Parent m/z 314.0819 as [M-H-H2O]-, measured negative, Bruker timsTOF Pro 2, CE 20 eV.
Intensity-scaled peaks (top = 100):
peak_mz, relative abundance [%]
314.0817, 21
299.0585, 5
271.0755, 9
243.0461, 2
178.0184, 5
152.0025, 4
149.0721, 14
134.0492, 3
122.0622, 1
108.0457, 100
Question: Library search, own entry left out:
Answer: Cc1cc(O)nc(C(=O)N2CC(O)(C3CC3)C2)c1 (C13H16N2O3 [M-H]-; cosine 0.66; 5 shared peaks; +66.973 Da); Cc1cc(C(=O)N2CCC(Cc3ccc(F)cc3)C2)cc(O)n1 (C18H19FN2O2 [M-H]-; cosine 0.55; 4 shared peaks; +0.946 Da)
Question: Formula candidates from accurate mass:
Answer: C15H16ClN5O2 (+1.5 ppm), C10H21F2N3O3S2 (+1.5 ppm), C13H20FN3O2S2 (+4.9 ppm); 73 CHNOPSFCl formulas within 10 ppm
Question: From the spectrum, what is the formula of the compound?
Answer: C15H16ClN5O2
Question: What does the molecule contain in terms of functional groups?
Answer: alcohol, nitrile, pyridine, piperidine, aryl chloride
Question: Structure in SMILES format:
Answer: Cc1noc(CC2(O)CCCN(c3ccc(Cl)c(C#N)n3)C2)n1
Question: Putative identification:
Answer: 3-chloro-6-{3-hydroxy-3-[(3-methyl-1,2,4-oxadiazol-5-yl)methyl]piperidin-1-yl}pyridine-2-carbonitrile
